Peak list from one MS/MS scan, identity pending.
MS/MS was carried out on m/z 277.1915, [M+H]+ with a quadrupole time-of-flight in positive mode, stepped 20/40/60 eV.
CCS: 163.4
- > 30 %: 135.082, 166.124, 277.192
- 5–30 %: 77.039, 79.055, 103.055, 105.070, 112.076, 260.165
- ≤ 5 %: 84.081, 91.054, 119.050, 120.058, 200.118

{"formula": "C16H24N2O2", "smiles": "COc1ccccc1CCN(C)C(=O)C1CCC(N)C1"}
